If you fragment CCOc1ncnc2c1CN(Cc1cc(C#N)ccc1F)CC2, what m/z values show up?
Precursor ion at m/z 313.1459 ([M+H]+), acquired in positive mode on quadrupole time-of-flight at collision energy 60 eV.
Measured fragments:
strong (>30%): 134.040 [C8H5FN+] 123.055 [C6H7N2O+] 96.045
medium (5-30%): 107.029 [C7H4F+] 95.061 [C5H7N2+] 68.050 [C4H6N+]
weak (<5%): 79.018
Collision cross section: 178.3
